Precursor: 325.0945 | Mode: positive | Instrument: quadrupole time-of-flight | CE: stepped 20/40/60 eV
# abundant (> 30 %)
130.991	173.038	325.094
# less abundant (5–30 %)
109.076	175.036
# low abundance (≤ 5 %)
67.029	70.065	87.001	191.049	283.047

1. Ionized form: [M+H]+
2. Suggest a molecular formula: C11H15F3N4O2S
3. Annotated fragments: 283.047 C8H10F3N4O2S+; 173.038 C6H9N2O2S+; 130.991 C3H3N2O2S+; 109.076 C6H9N2+; 87.001 C2H3N2S+
4. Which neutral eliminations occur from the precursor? C3H6 (propene) to 283.047
5. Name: N-(2-cyanoethyl)-1-(propan-2-yl)-N-(2,2,2-trifluoroethyl)-1H-imidazole-4-sulfonamide
6. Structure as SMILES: CC(C)n1cnc(S(=O)(=O)N(CCC#N)CC(F)(F)F)c1
